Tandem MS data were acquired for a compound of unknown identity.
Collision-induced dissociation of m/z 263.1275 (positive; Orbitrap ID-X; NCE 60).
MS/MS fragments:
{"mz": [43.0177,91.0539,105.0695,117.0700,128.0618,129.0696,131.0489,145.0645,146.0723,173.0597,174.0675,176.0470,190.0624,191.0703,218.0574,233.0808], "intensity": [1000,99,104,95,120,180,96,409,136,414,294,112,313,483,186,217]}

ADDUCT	[M+H]+
FORMULA	C15H18O4
SMILES	C=C1C(=O)OC2CC(C)C3=CC(=O)C(O)C3(C)CC12
NAME	1-Dehydroperuvinine
